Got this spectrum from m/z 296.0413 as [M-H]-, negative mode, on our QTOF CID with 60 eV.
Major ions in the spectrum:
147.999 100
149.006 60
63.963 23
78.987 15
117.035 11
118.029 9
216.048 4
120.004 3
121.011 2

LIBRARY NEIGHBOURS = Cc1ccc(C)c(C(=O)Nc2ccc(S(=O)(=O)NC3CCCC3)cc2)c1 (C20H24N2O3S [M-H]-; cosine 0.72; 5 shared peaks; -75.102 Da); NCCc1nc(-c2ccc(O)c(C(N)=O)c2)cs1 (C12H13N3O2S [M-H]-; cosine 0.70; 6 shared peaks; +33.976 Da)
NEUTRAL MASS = 297.0493
FORMULA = C13H15NO3S2
FRAGMENTS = 216.048 C12H10NOS-; 78.987 CH3O2S-; 63.963 O2S-
GROUPS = sulfone; phenol; benzene ring; thiazole
SMILES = n1c(-c2ccc(O)cc2)csc1C(C)(C)S(C)(=O)=O
